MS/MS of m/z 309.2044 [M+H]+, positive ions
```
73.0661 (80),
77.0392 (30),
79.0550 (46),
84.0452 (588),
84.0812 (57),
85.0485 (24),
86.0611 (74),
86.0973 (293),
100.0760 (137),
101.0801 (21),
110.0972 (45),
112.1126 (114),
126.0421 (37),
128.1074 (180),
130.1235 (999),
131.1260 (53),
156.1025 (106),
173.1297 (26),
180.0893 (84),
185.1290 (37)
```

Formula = C14H24N6O2
Fragments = 130.1235 C7H16NO+, 86.0973 C5H12N+, 84.0452 C4H6NO+
Smiles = CCC1CN(C(=O)NCc2nnnn2CC2CC2)CCCO1
Instrument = Bruker timsTOF Pro 2
Collision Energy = 40 eV
Ccs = 171.4
